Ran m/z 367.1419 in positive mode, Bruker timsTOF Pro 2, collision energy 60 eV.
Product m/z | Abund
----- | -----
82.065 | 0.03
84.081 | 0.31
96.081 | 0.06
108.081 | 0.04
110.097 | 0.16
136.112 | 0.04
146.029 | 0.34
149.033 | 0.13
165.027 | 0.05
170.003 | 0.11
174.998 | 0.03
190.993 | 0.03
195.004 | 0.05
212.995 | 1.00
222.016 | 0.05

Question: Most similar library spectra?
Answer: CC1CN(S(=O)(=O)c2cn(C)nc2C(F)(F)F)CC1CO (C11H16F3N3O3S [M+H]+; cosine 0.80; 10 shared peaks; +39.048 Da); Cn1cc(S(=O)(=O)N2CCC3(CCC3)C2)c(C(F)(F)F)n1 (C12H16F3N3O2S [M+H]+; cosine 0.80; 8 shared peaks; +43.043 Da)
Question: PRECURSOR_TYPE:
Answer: [M+H]+
Question: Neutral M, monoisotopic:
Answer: 366.1337
Question: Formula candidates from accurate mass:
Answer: C10H25Cl2FN6O3 (-0.8 ppm), C14H21F3N4O2S (+2.4 ppm), C10H20FN8O4P (+4.7 ppm), C18H26Cl2F2O (+4.8 ppm), C18H22O8 (+8.6 ppm); 98 CHNOPSFCl formulas within 10 ppm
Question: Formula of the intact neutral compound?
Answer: C14H21F3N4O2S
Question: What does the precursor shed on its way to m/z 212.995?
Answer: C9H18N2
Question: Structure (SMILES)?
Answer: Cn1cc(S(=O)(=O)N2CCCC2CN2CCCC2)c(C(F)(F)F)n1
Question: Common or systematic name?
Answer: 1-methyl-4-({2-[(pyrrolidin-1-yl)methyl]pyrrolidin-1-yl}sulfonyl)-3-(trifluoromethyl)-1H-pyrazole
